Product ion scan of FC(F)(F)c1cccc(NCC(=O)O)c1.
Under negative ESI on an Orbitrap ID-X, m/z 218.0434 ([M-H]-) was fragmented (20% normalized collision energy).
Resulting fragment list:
142.047[6%]
145.027[15%]
174.053[100%]
218.043[77%]
